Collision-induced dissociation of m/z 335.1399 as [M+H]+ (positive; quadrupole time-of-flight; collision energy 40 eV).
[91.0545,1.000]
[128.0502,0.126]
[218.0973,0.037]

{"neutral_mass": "334.1317", "formula": "C20H18N2O3", "diagnostic_ions": "91.0545 = benzyl/tropylium", "smiles": "COC(=O)CN(Cc1ccccc1)C(=O)c1nccc2ccccc12"}
